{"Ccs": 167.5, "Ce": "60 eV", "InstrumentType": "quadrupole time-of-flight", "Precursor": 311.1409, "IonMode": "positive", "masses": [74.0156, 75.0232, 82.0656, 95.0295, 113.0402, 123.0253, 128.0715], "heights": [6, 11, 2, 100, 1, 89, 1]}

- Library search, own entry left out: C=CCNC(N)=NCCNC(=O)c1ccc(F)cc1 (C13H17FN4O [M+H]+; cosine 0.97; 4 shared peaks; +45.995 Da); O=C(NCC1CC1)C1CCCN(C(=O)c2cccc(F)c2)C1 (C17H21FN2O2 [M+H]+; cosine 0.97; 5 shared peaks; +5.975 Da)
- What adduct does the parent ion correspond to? [M+H]+
- Which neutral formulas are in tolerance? C10H23ClN6OS (-2.0 ppm), C15H19FN2O4 (+2.4 ppm), C14H24ClFO4 (-3.5 ppm), C11H18N8OS (+3.9 ppm); 37 CHNOPSFCl formulas within 10 ppm
- Based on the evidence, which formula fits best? C15H19FN2O4
- Translate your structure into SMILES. C(C(=O)O)N(C)CC1CN(C(=O)c2ccc(F)cc2)CCO1
- Best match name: 2-({[4-(4-fluorobenzoyl)morpholin-2-yl]methyl}(methyl)amino)acetic acid
